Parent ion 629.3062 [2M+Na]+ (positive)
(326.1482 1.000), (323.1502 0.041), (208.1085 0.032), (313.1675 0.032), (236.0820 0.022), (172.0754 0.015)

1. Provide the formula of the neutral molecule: C16H21N3O3
2. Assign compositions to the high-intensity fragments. 326.1482 C16H21N3NaO3+
3. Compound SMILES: CCn1cc(C(=O)N(CCOC)CC(N)=O)c2ccccc21
4. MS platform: Bruker timsTOF Pro 2
5. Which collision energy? 40 eV
6. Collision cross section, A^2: 244.1
